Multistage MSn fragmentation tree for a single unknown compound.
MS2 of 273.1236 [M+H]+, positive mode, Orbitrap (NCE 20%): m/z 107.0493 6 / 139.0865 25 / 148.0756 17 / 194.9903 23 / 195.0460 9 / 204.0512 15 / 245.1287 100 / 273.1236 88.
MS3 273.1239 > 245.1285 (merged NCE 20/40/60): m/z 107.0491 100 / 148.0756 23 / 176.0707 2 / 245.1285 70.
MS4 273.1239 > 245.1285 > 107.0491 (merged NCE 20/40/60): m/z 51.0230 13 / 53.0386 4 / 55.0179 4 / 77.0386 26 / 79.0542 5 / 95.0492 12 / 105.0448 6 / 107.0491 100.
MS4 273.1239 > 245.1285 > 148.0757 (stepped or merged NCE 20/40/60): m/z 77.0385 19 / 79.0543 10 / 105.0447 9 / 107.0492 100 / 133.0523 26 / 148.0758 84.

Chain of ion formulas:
C15H17N2O3+ -(CO)-> C14H17N2O2+ -(C7H10N2O)-> C7H7O+
C15H17N2O3+ -(CO)-> C14H17N2O2+ -(C5H7NO)-> C9H10NO+
{"formula": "C15H16N2O3", "smiles": "CN1C(=O)C2CCCN2C(=O)C1=Cc1ccc(O)cc1"}
